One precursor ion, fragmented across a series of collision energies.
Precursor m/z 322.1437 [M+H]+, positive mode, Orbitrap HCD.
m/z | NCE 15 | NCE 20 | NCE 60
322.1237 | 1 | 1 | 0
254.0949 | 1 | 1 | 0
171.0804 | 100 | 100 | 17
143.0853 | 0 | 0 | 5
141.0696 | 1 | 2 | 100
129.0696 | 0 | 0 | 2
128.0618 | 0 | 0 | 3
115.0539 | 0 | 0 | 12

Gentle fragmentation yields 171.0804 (C12H11O+) as the main ion, while stronger fragmentation makes 141.0696 (C11H9+) the main ion.
FORMULA	C20H19NO3
SMILES	COc1ccc2ccccc2c1CNCc1ccc(C(=O)O)cc1
